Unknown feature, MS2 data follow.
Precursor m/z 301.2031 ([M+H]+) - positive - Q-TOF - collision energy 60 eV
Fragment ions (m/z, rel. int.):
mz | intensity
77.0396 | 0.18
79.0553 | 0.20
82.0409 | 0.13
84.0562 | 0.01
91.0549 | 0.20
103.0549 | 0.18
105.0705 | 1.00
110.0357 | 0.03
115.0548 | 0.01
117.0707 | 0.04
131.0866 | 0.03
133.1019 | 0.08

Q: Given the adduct [M+H]+, what is the neutral mass? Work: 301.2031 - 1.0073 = 300.1958 Da.
Entry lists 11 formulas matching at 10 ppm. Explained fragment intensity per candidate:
C17H24N4O +2.7 ppm, 82%
C15H29N2O2P -2.8 ppm, 79%
C10H21FN10 +7.8 ppm, 80%
Equally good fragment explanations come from C17H24N4O and C10H21FN10. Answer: C17H24N4O, with +2.7 ppm error and RDBE 8.
Top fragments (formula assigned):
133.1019 C10H13+, loss of C7H12N4O
105.0705 C8H9+, loss of C9H16N4O
103.0549 C8H7+, loss of C9H18N4O
91.0549 C7H7+, loss of C10H18N4O; benzyl/tropylium
82.0409 C3H4N3+, loss of C14H21NO
79.0553 C6H7+, loss of C11H18N4O
77.0396 C6H5+, loss of C11H20N4O; phenyl
Substructures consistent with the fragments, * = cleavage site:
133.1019 *CCc1ccc(CC)cc1
105.0705 *c1ccc(CC)cc1
103.0549 *c1ccc(CC)cc1
82.0409 *Cc1nncn1*
Record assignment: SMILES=CCc1ccc(CCNC(=O)Cc2nncn2C(C)C)cc1; formula=C17H24N4O
Closely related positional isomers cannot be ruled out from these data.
